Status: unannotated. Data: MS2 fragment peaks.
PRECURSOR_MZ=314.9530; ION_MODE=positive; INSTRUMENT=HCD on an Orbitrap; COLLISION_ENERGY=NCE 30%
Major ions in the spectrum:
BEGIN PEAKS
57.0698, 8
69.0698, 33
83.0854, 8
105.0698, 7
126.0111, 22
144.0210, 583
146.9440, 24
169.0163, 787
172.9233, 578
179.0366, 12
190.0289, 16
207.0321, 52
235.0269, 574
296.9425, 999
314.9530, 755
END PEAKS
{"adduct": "[M+H]+", "formula": "C11H8BrClN2O2", "smiles": "Cc1nc(NC(=O)c2ccc(Br)o2)ccc1Cl"}
